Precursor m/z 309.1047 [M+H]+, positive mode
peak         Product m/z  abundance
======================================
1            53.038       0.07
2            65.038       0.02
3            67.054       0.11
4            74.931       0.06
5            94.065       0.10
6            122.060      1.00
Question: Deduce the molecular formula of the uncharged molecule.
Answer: C15H14F2N2O3
Question: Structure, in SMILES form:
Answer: Cc1cc(C(=O)NC(C(=O)O)c2cc(F)ccc2F)c(C)[nH]1
Question: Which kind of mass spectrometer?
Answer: Orbitrap ID-X
Question: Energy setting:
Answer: NCE 60
